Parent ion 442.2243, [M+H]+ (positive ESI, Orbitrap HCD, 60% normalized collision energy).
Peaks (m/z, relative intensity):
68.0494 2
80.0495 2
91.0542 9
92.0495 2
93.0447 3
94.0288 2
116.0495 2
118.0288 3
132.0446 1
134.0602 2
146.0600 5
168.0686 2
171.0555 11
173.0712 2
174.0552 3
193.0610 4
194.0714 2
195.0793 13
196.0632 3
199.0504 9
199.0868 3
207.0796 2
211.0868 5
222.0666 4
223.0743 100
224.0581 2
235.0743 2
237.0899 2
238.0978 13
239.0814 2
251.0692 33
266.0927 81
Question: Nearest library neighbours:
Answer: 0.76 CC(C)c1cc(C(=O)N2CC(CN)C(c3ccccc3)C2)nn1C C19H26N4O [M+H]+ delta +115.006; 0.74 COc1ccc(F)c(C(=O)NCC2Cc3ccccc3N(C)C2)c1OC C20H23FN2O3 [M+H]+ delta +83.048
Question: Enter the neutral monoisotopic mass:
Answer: 441.2165
Question: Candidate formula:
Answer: C26H27N5O2
Question: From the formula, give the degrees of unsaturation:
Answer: 16
Question: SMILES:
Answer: COc1ccc(-n2ncc(C(=O)N3CCN(Cc4ccccc4)CC3)c2-n2cccc2)cc1
